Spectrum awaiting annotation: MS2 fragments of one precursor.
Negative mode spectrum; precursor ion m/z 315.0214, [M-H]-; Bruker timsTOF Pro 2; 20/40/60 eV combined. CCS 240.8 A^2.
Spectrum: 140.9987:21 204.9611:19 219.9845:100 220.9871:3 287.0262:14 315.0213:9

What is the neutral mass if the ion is [M-H]-? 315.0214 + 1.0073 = 316.0287 Da.
Taking C12H13ClN2O4S from the 90 candidates at 10 ppm (+0.7 ppm error, RDBE 7).
Key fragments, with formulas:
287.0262 C11H12ClN2O3S-, loss of carbon monoxide (CO)
219.9845 C7H7ClNO3S-, loss of C5H5NO
Fragmentation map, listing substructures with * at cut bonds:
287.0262 *c1ccc(S(=O)(=O)NCCc2cnoc2)cc1Cl
219.9845 *NS(=O)(=O)c1ccc(OC)c(Cl)c1
Final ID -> COc1ccc(S(=O)(=O)NCCc2cnoc2)cc1Cl | C12H13ClN2O4S
